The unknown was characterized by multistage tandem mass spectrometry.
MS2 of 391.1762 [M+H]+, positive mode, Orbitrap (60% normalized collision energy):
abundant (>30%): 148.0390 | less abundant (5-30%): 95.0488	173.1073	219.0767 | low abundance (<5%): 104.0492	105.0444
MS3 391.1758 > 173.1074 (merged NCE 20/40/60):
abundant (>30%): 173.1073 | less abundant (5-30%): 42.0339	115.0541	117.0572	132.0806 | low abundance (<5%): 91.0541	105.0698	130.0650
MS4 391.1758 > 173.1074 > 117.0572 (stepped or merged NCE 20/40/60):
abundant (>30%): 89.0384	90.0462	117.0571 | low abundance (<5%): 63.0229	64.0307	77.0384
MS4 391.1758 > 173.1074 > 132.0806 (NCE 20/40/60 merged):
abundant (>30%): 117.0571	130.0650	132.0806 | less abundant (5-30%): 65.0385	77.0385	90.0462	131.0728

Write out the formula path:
C22H23N4O3+ -(C11H10N2O3)-> C11H13N2+ -(C2H3N)-> C9H10N+
- Based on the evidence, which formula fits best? C22H22N4O3
- Which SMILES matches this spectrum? Cc1nn(CCNC(=O)Cn2c(=O)oc3ccccc32)c(C)c1-c1ccccc1
